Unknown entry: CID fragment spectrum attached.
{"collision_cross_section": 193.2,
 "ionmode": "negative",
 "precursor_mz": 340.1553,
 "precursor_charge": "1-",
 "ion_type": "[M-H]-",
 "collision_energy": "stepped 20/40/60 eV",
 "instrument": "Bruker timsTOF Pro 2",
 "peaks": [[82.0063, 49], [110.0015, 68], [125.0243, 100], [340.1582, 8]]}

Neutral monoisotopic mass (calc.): 341.1627. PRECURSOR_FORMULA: C20H22NO4-. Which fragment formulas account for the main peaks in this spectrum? 125.0243 C6H5O3-, 110.0015 C5H2O3-, 82.0063 C4H2O2-. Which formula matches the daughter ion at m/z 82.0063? C4H2O2-. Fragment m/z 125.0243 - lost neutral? C14H17NO. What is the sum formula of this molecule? C20H23NO4. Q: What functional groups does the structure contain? amide; methoxy; benzene ring. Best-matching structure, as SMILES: COc1coc(C(=O)NCC2(c3ccc(C)c(C)c3)CCC2)cc1=O.
